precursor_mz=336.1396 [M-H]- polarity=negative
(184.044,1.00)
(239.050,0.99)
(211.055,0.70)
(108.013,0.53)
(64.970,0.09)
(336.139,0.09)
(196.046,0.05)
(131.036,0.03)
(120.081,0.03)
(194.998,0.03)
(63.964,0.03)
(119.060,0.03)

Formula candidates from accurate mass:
C9H23N9OS2 (+0.5 ppm), C16H23N3O3S (+2.6 ppm), C13H22ClF2N5O (-3.6 ppm), C18H24ClNO3 (+7.1 ppm), C21H23NOS (-9.4 ppm); 47 CHNOPSFCl formulas within 10 ppm
Composition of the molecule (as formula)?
C16H23N3O3S
Main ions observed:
239.050 C10H11N2O3S-, 211.055 C9H11N2O2S-, 184.044 C8H10NO2S-, 108.013 C2H6NO2S-, 64.970 HO2S-
What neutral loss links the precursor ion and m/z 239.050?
C6H11N
Structural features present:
sulfonamide, urea, benzene ring, pyrrolidine
Structure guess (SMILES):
CCNS(=O)(=O)c1cccc(CNC(=O)N2CC3CCC3C2)c1
MS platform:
Bruker timsTOF Pro 2
Energy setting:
40 eV
CCS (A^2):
182.7
